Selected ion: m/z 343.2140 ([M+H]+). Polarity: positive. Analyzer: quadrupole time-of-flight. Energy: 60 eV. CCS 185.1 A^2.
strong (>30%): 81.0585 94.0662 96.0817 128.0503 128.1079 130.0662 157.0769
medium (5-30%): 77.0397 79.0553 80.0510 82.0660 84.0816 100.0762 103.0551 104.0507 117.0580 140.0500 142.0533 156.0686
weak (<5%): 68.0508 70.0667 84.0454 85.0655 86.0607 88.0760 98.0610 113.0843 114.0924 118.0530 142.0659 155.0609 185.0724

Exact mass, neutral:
342.2056
Report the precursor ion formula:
C19H27N4O2+
Interpreted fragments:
157.0769 C10H9N2+, 128.1079 C7H14NO+, 96.0817 C6H10N+
Suggest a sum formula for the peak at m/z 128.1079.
C7H14NO+
Anyone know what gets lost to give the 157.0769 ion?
C9H18N2O2
Peaks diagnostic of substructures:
77.0397 = phenyl
Molecular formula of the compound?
C19H26N4O2
RDBE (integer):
9
Functional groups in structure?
amide, methoxy, tertiary amine, benzene ring, pyrrolidine, pyrazole
Deduced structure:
COC1CC(CN(C)C(=O)Cc2cnn(-c3ccccc3)c2)N(C)C1
